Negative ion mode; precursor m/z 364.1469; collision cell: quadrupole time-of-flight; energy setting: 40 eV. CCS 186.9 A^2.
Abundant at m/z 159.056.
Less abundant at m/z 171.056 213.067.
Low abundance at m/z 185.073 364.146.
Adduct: [M-H]-
Formula: C21H20FN3O2
Smiles: O=C(CCCc1nc2ccccc2c(=O)[nH]1)N1CCc2cc(F)ccc2C1
Name: 2-[4-(6-fluoro-1,2,3,4-tetrahydroisoquinolin-2-yl)-4-oxobutyl]-3,4-dihydroquinazolin-4-one
